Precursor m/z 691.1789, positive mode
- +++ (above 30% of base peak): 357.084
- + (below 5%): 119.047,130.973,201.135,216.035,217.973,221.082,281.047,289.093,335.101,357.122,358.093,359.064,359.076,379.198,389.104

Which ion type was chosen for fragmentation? [2M+Na]+. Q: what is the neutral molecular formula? C19H14N2O4. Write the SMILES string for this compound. c1c(NC(=O)C2Cc3ccccc3C(=O)O2)cccc1-c1ncco1. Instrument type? Bruker timsTOF Pro 2. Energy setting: 60 eV. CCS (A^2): 247.9.
